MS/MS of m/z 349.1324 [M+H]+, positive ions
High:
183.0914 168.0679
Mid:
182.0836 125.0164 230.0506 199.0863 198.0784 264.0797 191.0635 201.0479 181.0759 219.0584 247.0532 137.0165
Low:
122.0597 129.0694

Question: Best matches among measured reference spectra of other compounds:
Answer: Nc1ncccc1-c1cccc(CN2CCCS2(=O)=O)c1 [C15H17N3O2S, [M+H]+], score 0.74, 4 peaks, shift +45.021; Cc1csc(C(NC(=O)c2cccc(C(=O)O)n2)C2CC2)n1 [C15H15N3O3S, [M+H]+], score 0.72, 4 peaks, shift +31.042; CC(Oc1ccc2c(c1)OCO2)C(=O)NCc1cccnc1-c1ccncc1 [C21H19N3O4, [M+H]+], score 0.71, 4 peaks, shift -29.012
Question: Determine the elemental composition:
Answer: C16H20N4O3S
Question: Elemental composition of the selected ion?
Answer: C16H21N4O3S+
Question: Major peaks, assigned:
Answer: 264.0797 C12H14N3O2S+, 230.0506 C12H10N2OS+, 183.0914 C12H11N2+
Question: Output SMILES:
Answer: Cc1cccc(Nc2ccncc2S(=O)(=O)NC(=O)NC(C)C)c1
Question: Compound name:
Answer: Torasemide
Question: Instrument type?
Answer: Orbitrap ID-X
Question: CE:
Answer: NCE 60
